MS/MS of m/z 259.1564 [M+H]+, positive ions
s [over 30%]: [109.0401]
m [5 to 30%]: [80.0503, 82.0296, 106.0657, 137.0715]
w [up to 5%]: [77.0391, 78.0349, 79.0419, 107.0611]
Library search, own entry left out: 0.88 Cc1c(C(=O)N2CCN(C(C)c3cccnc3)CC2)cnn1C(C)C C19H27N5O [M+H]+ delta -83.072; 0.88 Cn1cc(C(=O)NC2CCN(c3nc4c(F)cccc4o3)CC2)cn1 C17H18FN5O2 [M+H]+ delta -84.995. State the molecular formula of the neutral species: C14H18N4O. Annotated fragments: 109.0401 C5H5N2O+; 106.0657 C7H8N+; 80.0503 C5H6N+. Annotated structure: CCn1ncc(C(=O)NC(C)c2cccnc2)c1C. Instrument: Bruker timsTOF Pro 2. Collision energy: 60 eV. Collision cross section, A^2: 168.1.
